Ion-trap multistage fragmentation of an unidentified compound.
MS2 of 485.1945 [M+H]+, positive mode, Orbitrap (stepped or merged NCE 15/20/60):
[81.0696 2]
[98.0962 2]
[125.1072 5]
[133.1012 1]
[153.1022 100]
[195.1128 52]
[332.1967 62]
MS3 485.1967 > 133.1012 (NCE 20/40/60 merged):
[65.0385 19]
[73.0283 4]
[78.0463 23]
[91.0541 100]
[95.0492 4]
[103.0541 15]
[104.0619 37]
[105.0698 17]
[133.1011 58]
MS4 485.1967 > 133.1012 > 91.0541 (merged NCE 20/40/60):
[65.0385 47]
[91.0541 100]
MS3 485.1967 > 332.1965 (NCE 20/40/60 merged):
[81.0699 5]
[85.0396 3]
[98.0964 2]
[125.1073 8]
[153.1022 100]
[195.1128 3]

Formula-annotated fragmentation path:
C25H30ClN4O4+ -(C7H4ClNO)-> C18H26N3O3+
Formula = C25H29ClN4O4
Smiles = C(C)Oc1ccc(NC(=O)CC2C(=O)NC3CCCCC3N2C(=O)Nc2cccc(Cl)c2)cc1
Name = N-(3-chlorophenyl)-2-[2-(4-ethoxyanilino)-2-oxoethyl]-3-oxooctahydro-1(2H)-quinoxalinecarboxamide
